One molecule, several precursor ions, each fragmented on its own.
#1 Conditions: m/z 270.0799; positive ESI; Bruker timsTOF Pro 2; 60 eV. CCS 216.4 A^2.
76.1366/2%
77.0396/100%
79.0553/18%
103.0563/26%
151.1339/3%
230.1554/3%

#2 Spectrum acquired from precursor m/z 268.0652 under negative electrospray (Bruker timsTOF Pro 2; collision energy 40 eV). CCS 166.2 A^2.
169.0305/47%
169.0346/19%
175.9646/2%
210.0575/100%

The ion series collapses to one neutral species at 287.0832 from 270.0799 as [M+H-H2O]+; 287.0830 from 268.0652 as [M-H-H2O]-.
1. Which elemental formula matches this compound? C12H17NO5S
2. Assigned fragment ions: from the [M+H-H2O]+ precursor, 79.0553 C6H7+; 77.0396 C6H5+
3. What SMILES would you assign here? C(CO)C(NS(=O)(=O)c1ccccc1CC)C(=O)O
